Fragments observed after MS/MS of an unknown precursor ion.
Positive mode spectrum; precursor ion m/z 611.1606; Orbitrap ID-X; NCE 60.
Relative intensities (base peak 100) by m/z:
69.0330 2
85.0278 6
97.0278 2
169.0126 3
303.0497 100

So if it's [M+H]+, the molecule itself is 611.1606 - 1.0073 = 610.1533 Da.
My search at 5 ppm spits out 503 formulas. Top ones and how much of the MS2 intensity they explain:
C29H27FN4O8S -0.1 ppm, 100%
C27H30O16 -0.1 ppm, 100%
C23H26F4N4O11 -0.2 ppm, 100%
C21H23FN10O11 +0.2 ppm, 100%
C25H32F2O13S +0.3 ppm, 100%
Tied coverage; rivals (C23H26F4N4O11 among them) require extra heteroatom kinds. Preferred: C27H30O16, -0.1 ppm, RDBE 13.
Peak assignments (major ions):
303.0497 C15H11O7+, loss of C12H20O9
85.0278 C4H5O2+, loss of C23H26O14
Pretty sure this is Sinocrassoside C1, C27H30O16, SMILES CC1OC(Oc2cc(O)c3c(=O)c(OC4OC(CO)C(O)C(O)C4O)c(-c4ccc(O)cc4)oc3c2O)C(O)C(O)C1O.
Class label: Flavonoids
